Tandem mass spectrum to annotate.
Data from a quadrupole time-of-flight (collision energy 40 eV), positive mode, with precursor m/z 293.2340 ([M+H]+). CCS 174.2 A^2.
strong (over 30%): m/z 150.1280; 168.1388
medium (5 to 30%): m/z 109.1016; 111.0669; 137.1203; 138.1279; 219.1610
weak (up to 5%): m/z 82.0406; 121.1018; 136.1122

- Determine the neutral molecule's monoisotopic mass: 292.2263
- What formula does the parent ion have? C16H29N4O+
- Single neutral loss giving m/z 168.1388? C6H11N3
- Which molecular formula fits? C16H28N4O
- Index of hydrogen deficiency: 5
- SMILES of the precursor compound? CC(C)(C)n1ncnc1CN1CCC2(O)CCCCC2C1
